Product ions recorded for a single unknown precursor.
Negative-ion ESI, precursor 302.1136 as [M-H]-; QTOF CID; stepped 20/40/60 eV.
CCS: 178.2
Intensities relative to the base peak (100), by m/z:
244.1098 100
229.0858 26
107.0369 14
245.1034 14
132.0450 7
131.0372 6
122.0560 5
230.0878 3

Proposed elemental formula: C15H17N3O4
What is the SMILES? c1cc(OCC(=O)O)ccc1N(C)C(=O)c1cc(CC)[nH]n1
